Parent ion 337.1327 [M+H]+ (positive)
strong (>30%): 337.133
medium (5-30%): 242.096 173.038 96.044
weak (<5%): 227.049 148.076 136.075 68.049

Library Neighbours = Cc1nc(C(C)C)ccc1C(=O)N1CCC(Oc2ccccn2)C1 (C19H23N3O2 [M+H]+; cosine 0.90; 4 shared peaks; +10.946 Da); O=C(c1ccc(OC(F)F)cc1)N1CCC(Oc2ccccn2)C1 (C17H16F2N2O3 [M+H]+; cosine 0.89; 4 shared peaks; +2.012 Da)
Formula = C15H20N4O3S
Precursor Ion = C15H21N4O3S+
Groups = sulfonamide, pyridine, pyrrolidine, pyrazole
Smiles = Cc1nn(C)c(C)c1S(=O)(=O)N1CCC(Oc2ccccn2)C1
Instrument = Orbitrap ID-X
Collision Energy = 15% (normalized)
